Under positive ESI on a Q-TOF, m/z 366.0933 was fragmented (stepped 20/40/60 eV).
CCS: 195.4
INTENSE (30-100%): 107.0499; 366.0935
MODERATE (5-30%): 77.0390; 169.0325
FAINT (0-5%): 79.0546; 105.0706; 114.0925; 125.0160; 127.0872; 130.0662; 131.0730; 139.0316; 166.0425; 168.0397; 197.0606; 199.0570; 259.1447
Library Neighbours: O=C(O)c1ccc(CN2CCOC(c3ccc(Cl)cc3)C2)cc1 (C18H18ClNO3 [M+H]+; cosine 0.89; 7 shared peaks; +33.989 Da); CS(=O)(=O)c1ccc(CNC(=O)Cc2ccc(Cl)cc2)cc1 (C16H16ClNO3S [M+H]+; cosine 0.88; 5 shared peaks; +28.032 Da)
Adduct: [M+H]+
Formula: C18H20ClNO3S
Fragments: 169.0325 C8H9O2S+, 166.0425 C9H9ClN+, 107.0499 C7H7O+, 77.0390 C6H5+
Diagnostic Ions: 77.0390 = phenyl
Rdbe: 9
Smiles: c1cc(C2CN(Cc3ccc(S(C)(=O)=O)cc3)CCO2)ccc1Cl
Name: (2R)-2-(4-chlorophenyl)-4-[(4-methanesulfonylphenyl)methyl]morpholine
